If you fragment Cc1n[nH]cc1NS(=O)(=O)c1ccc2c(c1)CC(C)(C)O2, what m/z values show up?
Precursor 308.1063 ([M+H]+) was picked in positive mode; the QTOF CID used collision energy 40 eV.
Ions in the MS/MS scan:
mz = 91.0546; RelativeIntensity = 11 | mz = 96.0561; RelativeIntensity = 65 | mz = 97.0637; RelativeIntensity = 26 | mz = 119.0862; RelativeIntensity = 10 | mz = 133.0653; RelativeIntensity = 5 | mz = 146.0735; RelativeIntensity = 10 | mz = 147.0811; RelativeIntensity = 30 | mz = 153.0017; RelativeIntensity = 7 | mz = 163.0760; RelativeIntensity = 20 | mz = 195.0485; RelativeIntensity = 100 | mz = 211.0433; RelativeIntensity = 6 | mz = 308.1072; RelativeIntensity = 10
Ion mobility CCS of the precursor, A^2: 181.9
